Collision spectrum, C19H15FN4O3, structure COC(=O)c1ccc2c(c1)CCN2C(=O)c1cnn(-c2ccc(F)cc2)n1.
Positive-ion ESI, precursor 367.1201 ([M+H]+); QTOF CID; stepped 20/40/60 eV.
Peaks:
83.0299 5
107.0297 10
134.0405 14
135.0360 15
146.0604 18
190.0418 100
367.1211 13
CCS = 189.1
